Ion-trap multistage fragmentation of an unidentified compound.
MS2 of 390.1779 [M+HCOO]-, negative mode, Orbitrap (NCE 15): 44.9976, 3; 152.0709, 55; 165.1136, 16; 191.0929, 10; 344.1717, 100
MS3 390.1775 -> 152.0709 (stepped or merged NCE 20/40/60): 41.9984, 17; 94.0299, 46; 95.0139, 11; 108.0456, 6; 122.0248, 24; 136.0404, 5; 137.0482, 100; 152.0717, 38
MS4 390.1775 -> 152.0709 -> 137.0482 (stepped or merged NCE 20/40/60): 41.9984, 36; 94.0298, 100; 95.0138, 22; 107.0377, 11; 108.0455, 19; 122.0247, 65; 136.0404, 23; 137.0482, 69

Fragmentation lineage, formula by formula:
C18H24N5O5- -(C10H14N4O3)-> C8H10NO2- -(CH3)-> C7H7NO2-
formula: C17H23N5O3
smiles: COc1cc(NC(=O)Nc2c(C)nc(N(C)C)nc2C)cc(OC)c1
